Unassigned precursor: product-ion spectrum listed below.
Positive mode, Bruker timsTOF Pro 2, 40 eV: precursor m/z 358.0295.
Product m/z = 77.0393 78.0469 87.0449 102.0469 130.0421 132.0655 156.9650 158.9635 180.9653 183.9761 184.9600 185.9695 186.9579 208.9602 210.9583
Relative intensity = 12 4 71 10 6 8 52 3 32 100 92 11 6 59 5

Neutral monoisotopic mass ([M+H]+): 358.0295 - 1.0073 = 357.0222 Da
Elemental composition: C14H16BrNO5, +2.9 ppm, RDBE 7.
So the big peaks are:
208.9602 C9H6BrO+, loss of C5H11NO4
183.9761 C7H7BrN+, loss of C7H10O5
180.9653 C8H6Br+, loss of C6H11NO5
156.9650 C6H6Br+, loss of C8H11NO5
102.0469 C8H6+, loss of C6H11BrNO5
87.0449 C4H7O2+, loss of C10H10BrNO3
77.0393 C6H5+, loss of C8H12BrNO5; phenyl
Rough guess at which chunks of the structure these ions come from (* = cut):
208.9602 *C(=O)CC(*)c1cccc(Br)c1
183.9761 *NC(*)c1cccc(Br)c1
180.9653 *CC(*)c1cccc(Br)c1
156.9650 *c1cccc(Br)c1
What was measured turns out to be O=C(O)CC(NC(=O)C1COCCO1)c1cccc(Br)c1, i.e. C14H16BrNO5.
